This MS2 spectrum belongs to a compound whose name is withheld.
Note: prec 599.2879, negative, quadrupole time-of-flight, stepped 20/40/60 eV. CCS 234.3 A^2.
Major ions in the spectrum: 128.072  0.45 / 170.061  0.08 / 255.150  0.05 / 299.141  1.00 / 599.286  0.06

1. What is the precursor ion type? [2M-H]-
2. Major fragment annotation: 299.141 C17H19N2O3-; 170.061 C11H8NO-; 128.072 C6H10NO2-
3. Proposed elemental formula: C17H20N2O3
4. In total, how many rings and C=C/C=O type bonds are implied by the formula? 9
5. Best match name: 1-[2-(7-methyl-1H-indol-3-yl)acetyl]piperidine-3-carboxylic acid
6. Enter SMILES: Cc1cccc2c(CC(=O)N3CCCC(C(=O)O)C3)c[nH]c12
